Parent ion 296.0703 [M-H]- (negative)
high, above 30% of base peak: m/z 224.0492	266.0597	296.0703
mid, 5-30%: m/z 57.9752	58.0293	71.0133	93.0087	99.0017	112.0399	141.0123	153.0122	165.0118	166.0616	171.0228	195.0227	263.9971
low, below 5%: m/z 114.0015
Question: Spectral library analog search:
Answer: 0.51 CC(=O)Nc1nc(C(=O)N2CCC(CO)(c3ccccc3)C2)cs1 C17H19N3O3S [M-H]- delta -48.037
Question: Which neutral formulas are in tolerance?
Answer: C11H17ClFNO5 (-1.2 ppm), C10H17F2N3OS2 (-1.8 ppm), C12H15N3O4S (-2.5 ppm), C10H9F2N7O2 (-3.4 ppm), C18H10F3N (+3.5 ppm); 23 CHNOPSFCl formulas within 5 ppm
Question: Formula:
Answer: C12H15N3O4S
Question: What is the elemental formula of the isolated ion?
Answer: C12H14N3O4S-
Question: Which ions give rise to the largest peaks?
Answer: 266.0597 C11H12N3O3S-, 224.0492 C9H10N3O2S-, 195.0227 C8H7N2O2S-, 153.0122 C6H5N2OS-, 141.0123 C5H5N2OS-
Question: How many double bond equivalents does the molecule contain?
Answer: 7
Question: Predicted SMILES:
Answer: CC(=O)N1CC(C(=O)Nc2ncc(C3(O)COC3)s2)C1
Question: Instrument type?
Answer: Orbitrap ID-X
Question: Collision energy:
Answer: NCE 30
